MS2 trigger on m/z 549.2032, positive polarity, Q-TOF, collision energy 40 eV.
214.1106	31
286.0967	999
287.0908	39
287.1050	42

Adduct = [2M+Na]+
Formula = C13H14FN3O2
